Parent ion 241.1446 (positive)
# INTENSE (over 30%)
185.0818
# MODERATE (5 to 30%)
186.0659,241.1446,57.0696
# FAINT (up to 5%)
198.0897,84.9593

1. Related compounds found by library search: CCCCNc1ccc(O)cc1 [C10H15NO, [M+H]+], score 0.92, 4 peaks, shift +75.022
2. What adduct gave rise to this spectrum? [M+H]+
3. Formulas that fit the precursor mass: C10H21FO5 (+0.1 ppm), C14H16N4 (-0.7 ppm), C6H20N6O2S (+2.0 ppm), C13H20O4 (+4.8 ppm)
4. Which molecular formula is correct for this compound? C14H16N4
5. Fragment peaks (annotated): 185.0818 C10H9N4+; 57.0696 C4H9+
6. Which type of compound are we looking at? Imidazoquinolines
7. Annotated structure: c1ccc2nc(N)c3ncn(CC(C)C)c3c2c1
8. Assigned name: Imiquimod
9. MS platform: Orbitrap ID-X
10. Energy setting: NCE 45%
